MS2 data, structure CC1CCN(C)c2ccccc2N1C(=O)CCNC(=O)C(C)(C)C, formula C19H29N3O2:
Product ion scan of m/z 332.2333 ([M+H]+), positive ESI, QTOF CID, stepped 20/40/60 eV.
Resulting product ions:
| m/z | rel. int. | ion |
|---|---|---|
| 72.045 | 5 | C3H6NO+ |
| 85.065 | 6 | C5H9O+ |
| 102.092 | 2 | C5H12NO+ |
| 114.092 | 12 | C6H12NO+ |
| 119.061 | 8 | C7H7N2+ |
| 120.069 | 8 | C7H8N2+ |
| 133.077 | 8 | C8H9N2+ |
| 135.092 | 33 | C8H11N2+ |
| 147.092 | 4 | C9H11N2+ |
| 156.103 | 44 | C8H14NO2+ |
| 159.092 | 5 | C10H11N2+ |
| 161.108 | 3 | C10H13N2+ |
| 162.115 | 3 | C10H14N2+ |
| 175.123 | 3 | C11H15N2+ |
| 176.131 | 7 | C11H16N2+ |
| 177.139 | 100 | C11H17N2+ |
| 189.103 | 2 | C11H13N2O+ |
| 201.139 | 5 | C13H17N2+ |
| 231.149 | 12 | C14H19N2O+ |
| 332.234 | 81 | C19H30N3O2+ |
CCS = 176.1
